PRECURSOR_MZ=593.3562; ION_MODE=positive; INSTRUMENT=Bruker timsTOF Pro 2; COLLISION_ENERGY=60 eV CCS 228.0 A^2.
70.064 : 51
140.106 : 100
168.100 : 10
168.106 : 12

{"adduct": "[2M+H]+", "formula": "C15H24N2O4", "precursor_ion": "C30H49N4O8+", "rdbe": "5", "smiles": "C1CC(C(=O)N2CCCC(C(=O)O)C2)N(C(=O)CCC)C1"}
